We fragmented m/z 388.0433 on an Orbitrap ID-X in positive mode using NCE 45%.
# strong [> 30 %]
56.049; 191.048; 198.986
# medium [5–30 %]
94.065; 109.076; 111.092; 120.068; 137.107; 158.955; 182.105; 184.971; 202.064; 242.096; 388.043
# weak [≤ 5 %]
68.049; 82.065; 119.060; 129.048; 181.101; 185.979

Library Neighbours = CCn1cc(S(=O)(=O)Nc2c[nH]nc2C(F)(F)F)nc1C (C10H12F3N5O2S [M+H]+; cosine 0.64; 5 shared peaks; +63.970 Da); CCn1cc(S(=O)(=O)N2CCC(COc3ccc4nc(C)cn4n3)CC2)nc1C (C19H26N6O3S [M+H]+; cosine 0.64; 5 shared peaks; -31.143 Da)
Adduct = [M+H]+
Formula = C13H18BrN5O2S
Rdbe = 7
Smiles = CCn1cc(S(=O)(=O)N2CC(Cn3cc(Br)cn3)C2)nc1C
